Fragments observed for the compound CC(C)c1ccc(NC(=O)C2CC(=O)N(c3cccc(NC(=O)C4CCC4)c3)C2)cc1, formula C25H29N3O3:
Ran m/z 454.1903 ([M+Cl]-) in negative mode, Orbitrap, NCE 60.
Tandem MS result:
(188.1071 100)
(216.1022 93) "C13H14NO2-"
(216.0656 34) "C12H10NO3-"
(201.1022 31)
(134.0605 12) "C8H8NO-"
(188.0712 11) "C11H10NO2-"
